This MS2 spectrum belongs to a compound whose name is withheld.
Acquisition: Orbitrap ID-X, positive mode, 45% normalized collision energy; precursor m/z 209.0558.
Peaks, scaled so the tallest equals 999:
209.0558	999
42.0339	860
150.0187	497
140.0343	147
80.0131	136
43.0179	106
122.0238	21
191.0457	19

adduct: [M+H]+
formula: C9H8N2O4
groups: carboxylic acid, furan, pyrimidine
smiles: Cc1oc2ncn(C)c(=O)c2c1C(=O)O
